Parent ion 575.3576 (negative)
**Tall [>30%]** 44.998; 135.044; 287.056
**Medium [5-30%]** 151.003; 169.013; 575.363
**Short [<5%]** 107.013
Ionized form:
[M+HCOO]-
neutral_monoisotopic_mass:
530.3607
Which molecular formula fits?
C32H50O6
Fragment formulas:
135.044 C8H7O2-; 107.013 C6H3O2-; 44.998 CHO2-
What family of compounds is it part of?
Lipids and lipid-like molecules / Prenol lipids
Biosynthetic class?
Terpenoids; Triterpenoids
What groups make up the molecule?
ester; ketone; alcohol; steroid-type tetracycle
Propose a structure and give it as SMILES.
O1C2CC3(C)C(=C2C(C)CC1C(OC(C)=O)C(C)(C)O)CC(O)C1C2(C)CCC(=O)C(C)(C)C2CCC13C
Compound:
Alisol F 24-acetate
What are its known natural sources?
Phellodendron amurense
MS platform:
Orbitrap ID-X
Which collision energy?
merged NCE 15/20/60
